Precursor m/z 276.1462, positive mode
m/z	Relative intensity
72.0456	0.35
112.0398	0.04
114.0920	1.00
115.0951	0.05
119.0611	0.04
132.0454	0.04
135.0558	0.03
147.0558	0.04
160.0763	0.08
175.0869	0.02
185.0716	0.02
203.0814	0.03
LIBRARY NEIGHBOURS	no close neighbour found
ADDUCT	[M+H]+
FORMULA	C13H17N5O2
FRAGMENTS	114.0920 C6H12NO+; 72.0456 C3H6NO+
SMILES	CN(C)C(=O)CCCn1nnn(-c2ccccc2)c1=O
INSTRUMENT	Bruker timsTOF Pro 2
COLLISION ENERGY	40 eV
CCS	163.6
